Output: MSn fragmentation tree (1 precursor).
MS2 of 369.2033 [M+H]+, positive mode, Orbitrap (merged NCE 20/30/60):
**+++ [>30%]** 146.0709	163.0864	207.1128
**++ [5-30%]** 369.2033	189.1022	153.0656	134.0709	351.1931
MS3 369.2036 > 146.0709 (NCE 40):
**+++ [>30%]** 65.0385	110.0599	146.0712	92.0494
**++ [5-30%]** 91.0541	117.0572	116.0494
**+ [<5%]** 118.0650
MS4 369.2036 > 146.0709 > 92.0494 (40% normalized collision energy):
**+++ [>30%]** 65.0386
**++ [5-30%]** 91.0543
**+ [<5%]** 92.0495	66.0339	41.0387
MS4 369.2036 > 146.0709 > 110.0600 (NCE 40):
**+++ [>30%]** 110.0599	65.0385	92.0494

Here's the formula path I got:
C19H25N6O2+ -(C11H17N3O2)-> C8H8N3+ -(C2H2N2)-> C6H6N+
From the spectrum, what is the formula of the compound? C19H24N6O2. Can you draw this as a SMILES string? CCn1nc2c(c1C(=O)NCc1nnc3ccc(C)cn13)CC(C)OC2C.
